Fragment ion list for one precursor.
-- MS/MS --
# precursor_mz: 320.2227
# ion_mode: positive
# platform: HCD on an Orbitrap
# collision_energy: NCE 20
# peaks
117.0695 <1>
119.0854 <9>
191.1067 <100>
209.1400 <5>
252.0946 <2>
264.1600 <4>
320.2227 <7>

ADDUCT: [M+H]+
FORMULA: C19H29NO3
SMILES: C1COC(c2cc(C)c(CNC3CCOC(C)(C)C3)cc2C)O1
